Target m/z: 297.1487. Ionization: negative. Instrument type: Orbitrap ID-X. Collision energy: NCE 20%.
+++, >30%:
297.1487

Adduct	[M-H]-
Formula	C14H23ClN4O
Precursor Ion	C14H22ClN4O-
